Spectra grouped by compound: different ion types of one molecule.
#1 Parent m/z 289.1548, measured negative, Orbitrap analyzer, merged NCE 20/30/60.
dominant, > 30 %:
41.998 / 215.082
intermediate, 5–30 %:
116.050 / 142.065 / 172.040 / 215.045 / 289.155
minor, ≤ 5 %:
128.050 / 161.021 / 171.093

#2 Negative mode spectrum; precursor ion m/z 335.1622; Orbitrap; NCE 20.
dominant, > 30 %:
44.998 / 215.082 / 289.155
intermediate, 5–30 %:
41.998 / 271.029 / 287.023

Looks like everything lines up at 290.1621 from 289.1548 as [M-H]-; 290.1640 from 335.1622 as [M+HCOO]- neutral.
MolecularFormula: C16H22N2O3
Interpreted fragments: from the [M-H]- precursor, 215.082 C12H11N2O2-; 142.065 C10H8N-; 128.050 C9H6N-; 116.050 C8H6N-; 41.998 CNO-
Inferred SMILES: CC(C)(C)OC(=O)NC(CO)Cc1c[nH]c2ccccc12
Can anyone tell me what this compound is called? Boc-d-tryptophanol
